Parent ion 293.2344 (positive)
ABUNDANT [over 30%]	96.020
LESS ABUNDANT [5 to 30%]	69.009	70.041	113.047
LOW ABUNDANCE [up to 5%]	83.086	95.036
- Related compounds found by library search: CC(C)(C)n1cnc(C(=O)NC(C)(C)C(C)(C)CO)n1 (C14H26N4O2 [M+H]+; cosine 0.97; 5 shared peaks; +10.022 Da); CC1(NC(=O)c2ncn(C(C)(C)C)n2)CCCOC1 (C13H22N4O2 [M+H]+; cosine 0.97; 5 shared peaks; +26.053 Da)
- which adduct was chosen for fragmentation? [M+H]+
- Based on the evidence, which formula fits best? C16H28N4O
- Which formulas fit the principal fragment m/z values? 113.047 C3H5N4O+, 96.020 C3H2N3O+, 70.041 C2H4N3+
- Which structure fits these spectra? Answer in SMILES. CC1(CNC(=O)c2ncn(C(C)(C)C)n2)CCCCCC1
- Which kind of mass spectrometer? Bruker timsTOF Pro 2
- Which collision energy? 60 eV
- CCS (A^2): 179.8
